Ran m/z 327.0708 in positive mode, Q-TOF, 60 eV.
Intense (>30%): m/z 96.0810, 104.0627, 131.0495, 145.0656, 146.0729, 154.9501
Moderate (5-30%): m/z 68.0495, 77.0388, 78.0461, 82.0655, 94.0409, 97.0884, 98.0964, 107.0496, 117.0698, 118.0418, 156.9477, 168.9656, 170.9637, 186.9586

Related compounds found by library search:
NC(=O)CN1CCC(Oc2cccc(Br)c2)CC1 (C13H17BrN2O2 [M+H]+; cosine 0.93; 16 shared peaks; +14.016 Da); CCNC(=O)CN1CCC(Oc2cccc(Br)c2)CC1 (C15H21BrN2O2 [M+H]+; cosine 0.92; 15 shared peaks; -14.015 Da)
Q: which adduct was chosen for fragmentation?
[M+H]+
Elemental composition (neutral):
C14H19BrN2O2
Parent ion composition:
C14H20BrN2O2+
Which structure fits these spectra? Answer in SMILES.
CNC(=O)CN1CCC(Oc2cccc(Br)c2)CC1
